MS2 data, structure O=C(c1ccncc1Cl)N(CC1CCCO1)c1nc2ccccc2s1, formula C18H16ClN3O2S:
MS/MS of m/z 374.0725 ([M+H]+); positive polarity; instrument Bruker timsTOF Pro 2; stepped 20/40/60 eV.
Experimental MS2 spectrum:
- Minor: 195.0557
- Intermediate: 84.9845; 85.0654; 111.9953; 114.0110; 189.0486; 217.0797; 227.0277
- Dominant: 139.9901; 254.0386; 338.0966; 374.0730
